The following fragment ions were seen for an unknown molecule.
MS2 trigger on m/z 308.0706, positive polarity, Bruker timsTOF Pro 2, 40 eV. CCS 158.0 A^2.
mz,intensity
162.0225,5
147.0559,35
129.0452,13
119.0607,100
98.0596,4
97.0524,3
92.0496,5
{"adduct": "[M+H]+", "formula": "C13H13N3O4S", "rdbe": "9", "groups": "lactam; aniline nitrogen; sulfonamide; benzene ring", "smiles": "c12ccccc1N(S(=O)(=O)c1c(C)noc1C)CC(=O)N2"}
